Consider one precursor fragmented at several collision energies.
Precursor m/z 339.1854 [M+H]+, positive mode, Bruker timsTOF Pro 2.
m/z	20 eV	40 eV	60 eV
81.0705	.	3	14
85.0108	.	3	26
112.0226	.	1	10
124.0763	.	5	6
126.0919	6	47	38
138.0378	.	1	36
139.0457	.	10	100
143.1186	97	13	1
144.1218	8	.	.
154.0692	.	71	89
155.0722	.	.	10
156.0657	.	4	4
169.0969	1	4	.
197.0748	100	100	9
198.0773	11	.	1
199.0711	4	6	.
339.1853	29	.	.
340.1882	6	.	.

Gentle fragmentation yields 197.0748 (C9H13N2OS+) as the main ion, while stronger fragmentation makes 139.0457 (C7H9NS+) the main ion.
{"fragments": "197.0748 C9H13N2OS+, 154.0692 C8H12NS+, 143.1186 C7H15N2O+, 139.0457 C7H9NS+, 138.0378 C7H8NS+, 126.0919 C7H12NO+, 81.0705 C6H9+", "formula": "C16H26N4O2S", "smiles": "CC(C)c1nc(CCNC(=O)N2CCCC(CC(N)=O)C2)cs1"}
